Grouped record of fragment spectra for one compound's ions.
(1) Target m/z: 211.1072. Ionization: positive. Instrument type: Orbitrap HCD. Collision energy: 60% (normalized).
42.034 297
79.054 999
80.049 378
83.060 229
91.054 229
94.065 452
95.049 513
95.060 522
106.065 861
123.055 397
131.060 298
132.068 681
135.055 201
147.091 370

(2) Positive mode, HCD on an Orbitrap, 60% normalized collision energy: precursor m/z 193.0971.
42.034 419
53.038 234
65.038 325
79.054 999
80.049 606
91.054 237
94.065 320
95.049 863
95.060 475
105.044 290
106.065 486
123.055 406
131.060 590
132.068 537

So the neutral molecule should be 210.0999 from 211.1072 as [M+H]+; 210.1004 from 193.0971 as [M+H-H2O]+.
Formula: C10H14N2O3
Fragments: from the [M+H]+ precursor, 147.091 C9H11N2+; 132.068 C8H8N2+; 123.055 C6H7N2O+; 106.065 C7H8N+; 95.060 C5H7N2+
Smiles: Cn1cc(C(=O)O)c(C2CCOCC2)n1
Name: 1-methyl-3-(oxan-4-yl)-1H-pyrazole-4-carboxylic acid
